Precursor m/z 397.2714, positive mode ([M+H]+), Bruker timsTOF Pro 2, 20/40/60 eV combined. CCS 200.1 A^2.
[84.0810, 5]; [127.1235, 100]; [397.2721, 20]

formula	C22H32N6O
fragments	127.1235 C7H15N2+, 84.0810 C5H10N+
smiles	CC1(C)Cc2c(cnn2-c2ccncc2)CN(C(=O)C(C)(C)N2CCNCC2)C1
